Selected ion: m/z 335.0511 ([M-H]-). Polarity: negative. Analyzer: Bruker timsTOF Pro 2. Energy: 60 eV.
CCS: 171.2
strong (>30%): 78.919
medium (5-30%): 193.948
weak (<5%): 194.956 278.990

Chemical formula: C14H17BrN4O
Write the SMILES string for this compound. CN(C(=O)c1cc(Br)cc2[nH]cnc12)C(CN)C1CC1
